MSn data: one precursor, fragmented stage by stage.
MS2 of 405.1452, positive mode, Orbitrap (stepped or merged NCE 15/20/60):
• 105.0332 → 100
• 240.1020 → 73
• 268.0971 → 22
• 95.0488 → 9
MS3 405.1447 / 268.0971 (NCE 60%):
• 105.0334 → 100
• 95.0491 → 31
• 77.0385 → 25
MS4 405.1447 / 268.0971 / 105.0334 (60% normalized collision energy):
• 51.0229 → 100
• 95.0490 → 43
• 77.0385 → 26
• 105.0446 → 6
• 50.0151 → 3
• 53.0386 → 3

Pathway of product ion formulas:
C23H21N2O5+, minus C7H7NO2 gives C16H14NO3+, minus C9H9NO2 gives C7H5O+
1. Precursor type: [M+H]+
2. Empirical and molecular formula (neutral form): C23H20N2O5
3. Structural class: Organic acids and derivatives > Carboxylic acids and derivatives > Amino acids, peptides, and analogues
4. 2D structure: C(=O)(O)c1ccc(NC(=O)C(Cc2ccc(O)cc2)NC(=O)c2ccccc2)cc1
5. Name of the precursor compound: bentiromide
